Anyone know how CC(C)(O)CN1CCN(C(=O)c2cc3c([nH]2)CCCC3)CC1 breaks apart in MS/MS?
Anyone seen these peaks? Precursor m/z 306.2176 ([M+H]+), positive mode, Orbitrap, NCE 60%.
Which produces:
S [above 30% of base peak]: 148.0757 [C9H10NO+] 141.1386 [C8H17N2+]
M [5-30%]: 159.1492 [C8H19N2O+] 120.0807 [C8H10N+] 112.1119 [C7H14N+] 98.0962 [C6H12N+] 86.0962 [C5H12N+] 85.0758 [C4H9N2+] 56.0493 [C3H6N+]
W [below 5%]: 118.0649 [C8H8N+] 93.0697 [C7H9+] 91.0540 [C7H7+] 84.0680 [C4H8N2+] 79.0540 [C6H7+] 70.0649 [C4H8N+]
